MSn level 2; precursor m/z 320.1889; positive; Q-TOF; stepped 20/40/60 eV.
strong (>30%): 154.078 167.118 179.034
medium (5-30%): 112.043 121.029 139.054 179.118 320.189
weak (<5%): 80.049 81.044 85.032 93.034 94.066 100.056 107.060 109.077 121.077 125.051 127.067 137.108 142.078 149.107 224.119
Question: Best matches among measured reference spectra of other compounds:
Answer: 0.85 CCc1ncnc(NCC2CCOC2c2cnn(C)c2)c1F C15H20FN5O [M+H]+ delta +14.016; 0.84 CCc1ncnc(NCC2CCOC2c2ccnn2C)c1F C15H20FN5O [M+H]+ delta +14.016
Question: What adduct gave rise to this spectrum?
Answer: [M+H]+
Question: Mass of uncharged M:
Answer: 319.1808
Question: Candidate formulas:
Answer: C16H22FN5O (+2.5 ppm), C16H25N5S (-4.5 ppm), C17H31Cl2N (-5.4 ppm), C11H22F5N5 (+6.5 ppm); 16 CHNOPSFCl formulas within 10 ppm
Question: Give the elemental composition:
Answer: C16H22FN5O
Question: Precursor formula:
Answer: C16H23FN5O+
Question: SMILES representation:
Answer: n1cc(C2OCCC2CNc2ncnc(CC)c2F)cn1CC
